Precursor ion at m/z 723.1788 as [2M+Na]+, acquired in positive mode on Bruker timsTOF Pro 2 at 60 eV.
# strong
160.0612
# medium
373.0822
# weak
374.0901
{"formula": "C16H18N2O5S", "smiles": "Cc1cc(S(=O)(=O)Nc2c(C)ccn(C)c2=O)cc(C(=O)O)c1C"}
